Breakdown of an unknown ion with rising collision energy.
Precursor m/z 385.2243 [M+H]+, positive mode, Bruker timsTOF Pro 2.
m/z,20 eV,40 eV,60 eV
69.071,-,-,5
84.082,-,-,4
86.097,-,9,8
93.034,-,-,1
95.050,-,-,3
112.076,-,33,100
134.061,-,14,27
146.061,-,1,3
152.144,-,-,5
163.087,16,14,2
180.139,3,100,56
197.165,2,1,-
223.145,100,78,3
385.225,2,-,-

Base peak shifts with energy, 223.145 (C12H19N2O2+) first, then 112.076 (C6H10NO+) at the top of the ramp.
1. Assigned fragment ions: 223.145 C12H19N2O2+; 180.139 C11H18NO+; 163.087 C9H11N2O+; 134.061 C8H8NO+; 112.076 C6H10NO+
2. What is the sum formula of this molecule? C21H28N4O3
3. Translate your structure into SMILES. O=C(NCCc1noc2ccccc12)NC1CCC(C(=O)N2CCCCC2)C1
4. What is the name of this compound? 3-[2-(1,2-benzoxazol-3-yl)ethyl]-1-[(1S,3R)-3-(piperidine-1-carbonyl)cyclopentyl]urea
